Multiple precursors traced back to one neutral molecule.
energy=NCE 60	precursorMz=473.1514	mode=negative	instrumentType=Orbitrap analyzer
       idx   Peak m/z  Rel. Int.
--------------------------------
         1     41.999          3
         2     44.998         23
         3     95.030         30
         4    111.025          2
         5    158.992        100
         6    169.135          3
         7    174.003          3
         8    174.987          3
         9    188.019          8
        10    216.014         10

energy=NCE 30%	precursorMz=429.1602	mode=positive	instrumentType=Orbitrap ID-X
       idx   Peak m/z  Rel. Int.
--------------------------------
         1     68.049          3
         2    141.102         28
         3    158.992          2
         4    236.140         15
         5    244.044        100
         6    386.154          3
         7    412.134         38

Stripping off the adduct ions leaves 428.1532 from 473.1514 as [M+HCOO]-; 428.1529 from 429.1602 as [M+H]+.
formula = C18H25FN4O5S
fragments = from the [M+H]+ precursor, 412.134 C18H23FN3O5S+; 244.044 C10H11FNO3S+; 236.140 C12H18N3O2+; 141.102 C7H13N2O+; 68.049 C4H6N+
smiles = NC(=O)N1CCCC(CNC(=O)C2CC(O)CN2S(=O)(=O)c2ccc(F)cc2)C1
